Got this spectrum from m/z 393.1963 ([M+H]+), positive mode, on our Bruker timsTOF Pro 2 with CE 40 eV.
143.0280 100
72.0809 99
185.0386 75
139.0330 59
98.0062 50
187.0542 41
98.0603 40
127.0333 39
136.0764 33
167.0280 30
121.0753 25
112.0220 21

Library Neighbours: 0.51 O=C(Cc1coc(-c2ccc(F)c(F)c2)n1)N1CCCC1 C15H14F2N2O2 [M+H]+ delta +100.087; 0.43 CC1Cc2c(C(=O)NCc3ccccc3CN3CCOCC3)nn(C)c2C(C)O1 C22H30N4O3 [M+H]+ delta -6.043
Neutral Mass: 392.1882
Candidate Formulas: C11H30ClFN8O2S (+1.3 ppm), C17H22F2N8O (+1.4 ppm), C19H28N4O3S (+2.1 ppm), C17H27F3N4OS (+8.3 ppm); 85 CHNOPSFCl formulas within 10 ppm
Formula: C19H28N4O3S
Fragments: 143.0280 C5H7N2OS+; 139.0330 C6H7N2S+; 98.0603 C5H8NO+; 98.0062 C4H4NS+; 72.0809 C4H10N+
Smiles: Cn1cc(S(=O)(=O)N2CCC3(CC2)CC3C(=O)N2CCCC2)c(C2CC2)n1
